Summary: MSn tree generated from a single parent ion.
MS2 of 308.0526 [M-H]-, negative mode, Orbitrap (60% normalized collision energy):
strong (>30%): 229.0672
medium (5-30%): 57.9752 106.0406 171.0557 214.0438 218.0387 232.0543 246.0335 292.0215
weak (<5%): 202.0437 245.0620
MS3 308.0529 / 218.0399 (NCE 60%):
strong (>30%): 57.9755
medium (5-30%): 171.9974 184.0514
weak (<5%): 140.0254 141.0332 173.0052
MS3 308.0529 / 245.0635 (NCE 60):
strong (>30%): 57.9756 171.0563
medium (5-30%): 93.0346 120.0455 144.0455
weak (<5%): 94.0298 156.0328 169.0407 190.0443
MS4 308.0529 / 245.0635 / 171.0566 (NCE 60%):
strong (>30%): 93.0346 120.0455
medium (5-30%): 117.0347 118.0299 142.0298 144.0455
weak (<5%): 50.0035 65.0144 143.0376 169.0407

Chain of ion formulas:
C13H14N3O2S2-, minus C3H6OS gives C10H8N3OS-
C13H14N3O2S2-, minus CH3OS gives C12H11N3OS-
{"formula": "C13H15N3O2S2", "smiles": "CSc1ncc(C)c(Nc2ccc(S(C)(=O)=O)cc2)n1"}
